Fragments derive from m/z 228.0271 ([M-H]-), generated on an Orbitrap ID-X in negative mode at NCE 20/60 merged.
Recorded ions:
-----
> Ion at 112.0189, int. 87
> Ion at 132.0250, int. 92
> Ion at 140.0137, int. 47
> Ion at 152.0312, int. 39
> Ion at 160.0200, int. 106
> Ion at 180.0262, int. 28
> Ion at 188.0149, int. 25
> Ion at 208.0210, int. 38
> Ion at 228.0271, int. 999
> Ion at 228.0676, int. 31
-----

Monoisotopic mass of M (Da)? 229.0351. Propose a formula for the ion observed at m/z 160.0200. C9H3FNO-. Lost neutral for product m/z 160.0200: CH2F2O. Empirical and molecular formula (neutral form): C10H6F3NO2. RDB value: 7. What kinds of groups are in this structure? aniline nitrogen; benzene ring; trifluoromethyl. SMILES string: Nc1ccc2c(C(F)(F)F)cc(=O)oc2c1.
